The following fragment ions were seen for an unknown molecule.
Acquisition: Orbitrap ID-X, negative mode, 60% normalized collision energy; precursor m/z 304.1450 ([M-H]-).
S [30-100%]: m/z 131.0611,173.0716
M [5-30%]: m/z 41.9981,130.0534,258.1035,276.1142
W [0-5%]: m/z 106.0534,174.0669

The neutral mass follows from [M-H]- as 304.1450 + 1.0073 = 305.1523 Da.
Q: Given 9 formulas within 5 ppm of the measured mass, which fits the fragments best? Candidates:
C9H17F2N9O -0.4 ppm, 95%
C19H19N3O -1.8 ppm, 100%
C14H19F4N3 +2.5 ppm, 52%
C11H21ClFN7 -2.7 ppm, 56%
C19H19N3O accounts for the largest share of fragment intensity and is selected (-1.8 ppm, RDBE 12).
Observed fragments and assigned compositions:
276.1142 C17H14N3O-, loss of ethylene (C2H4)
258.1035 C17H12N3-, loss of C2H6O
131.0611 C8H7N2-, loss of C11H11NO
130.0534 C8H6N2-, loss of C11H12NO
41.9981 CNO-, loss of C18H18N2; cyanate
ID: c1ccccc1C1(NC(=O)c2cccc3[nH]c(C)nc23)CCC1  FORMULA: C19H19N3O
